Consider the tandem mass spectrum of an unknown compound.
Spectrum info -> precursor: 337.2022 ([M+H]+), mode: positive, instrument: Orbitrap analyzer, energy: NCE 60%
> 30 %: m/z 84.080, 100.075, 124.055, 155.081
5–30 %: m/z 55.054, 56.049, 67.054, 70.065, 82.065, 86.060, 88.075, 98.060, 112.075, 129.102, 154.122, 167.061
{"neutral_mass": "336.1962", "precursor_ion": "C17H26FN4O2+", "diagnostic_ions": "100.075 = methylene-morpholinium", "formula": "C17H25FN4O2", "groups": "tertiary amine, urea, pyridine, morpholine, pyrrolidine, aryl fluoride", "smiles": "CC(NC(=O)N1CC(C)C(N2CCOCC2)C1)c1cncc(F)c1"}
